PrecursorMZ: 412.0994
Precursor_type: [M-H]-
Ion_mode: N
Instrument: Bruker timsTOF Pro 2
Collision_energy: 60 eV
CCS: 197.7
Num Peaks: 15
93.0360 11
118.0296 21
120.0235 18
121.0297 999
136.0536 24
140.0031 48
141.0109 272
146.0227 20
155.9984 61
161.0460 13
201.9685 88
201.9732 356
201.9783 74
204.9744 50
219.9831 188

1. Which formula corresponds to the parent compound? C19H24ClNO5S
2. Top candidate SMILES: CCOc1cc(C)c(Cl)cc1S(=O)(=O)NCCc1ccc(OC)c(OC)c1
